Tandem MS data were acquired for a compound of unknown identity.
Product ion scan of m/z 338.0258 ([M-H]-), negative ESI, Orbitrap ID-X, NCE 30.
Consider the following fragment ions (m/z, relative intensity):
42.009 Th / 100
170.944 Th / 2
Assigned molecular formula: C12H14BrN5O2. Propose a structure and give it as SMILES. CCCn1nnnc1NC(=O)COc1ccc(Br)cc1.
